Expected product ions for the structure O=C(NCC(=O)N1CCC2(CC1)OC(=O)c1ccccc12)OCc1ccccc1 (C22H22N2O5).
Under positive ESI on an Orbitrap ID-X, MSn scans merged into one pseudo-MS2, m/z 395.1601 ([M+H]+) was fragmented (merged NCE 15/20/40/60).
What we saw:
91.054 100 C7H7+
351.170 50 C21H23N2O3+
204.102 23 C12H14NO2+
120.081 12 C8H10N+
65.038 10 C5H5+
